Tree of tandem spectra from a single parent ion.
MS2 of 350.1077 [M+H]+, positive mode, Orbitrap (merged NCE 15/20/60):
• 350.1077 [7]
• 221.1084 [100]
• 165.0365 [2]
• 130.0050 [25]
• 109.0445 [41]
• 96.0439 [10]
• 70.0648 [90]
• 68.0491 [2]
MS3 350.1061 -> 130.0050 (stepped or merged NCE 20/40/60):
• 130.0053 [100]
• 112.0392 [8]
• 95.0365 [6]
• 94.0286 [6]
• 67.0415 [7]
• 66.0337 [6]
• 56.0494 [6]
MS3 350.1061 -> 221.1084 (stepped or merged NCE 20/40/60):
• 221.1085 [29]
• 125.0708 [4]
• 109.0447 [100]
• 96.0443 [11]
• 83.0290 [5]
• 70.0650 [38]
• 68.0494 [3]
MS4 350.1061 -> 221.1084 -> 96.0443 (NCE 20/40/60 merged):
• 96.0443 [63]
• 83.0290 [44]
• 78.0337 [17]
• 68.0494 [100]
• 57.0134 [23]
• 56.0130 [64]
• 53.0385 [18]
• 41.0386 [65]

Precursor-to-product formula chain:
C17H18ClFN3O2+ -(C5H4ClNO)-> C12H14FN2O+ -(C7H8FN)-> C5H6NO+
Question: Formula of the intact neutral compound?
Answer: C17H17ClFN3O2
Question: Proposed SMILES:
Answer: O=C(NCc1ccc(F)cc1)N1CCC(Oc2ccncc2Cl)C1
